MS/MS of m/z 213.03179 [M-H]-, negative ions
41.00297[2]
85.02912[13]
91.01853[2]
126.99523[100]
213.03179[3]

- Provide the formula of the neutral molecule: C10H11ClO3
- What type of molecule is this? Benzene and substituted derivatives / Phenoxyacetic acid derivatives
- Putative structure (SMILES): CC(C)(Oc1ccc(Cl)cc1)C(=O)O
- Compound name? clofibric acid
- MS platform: Orbitrap ID-X, MSn scans merged into one pseudo-MS2
- Collision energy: merged NCE 15/20/40/60
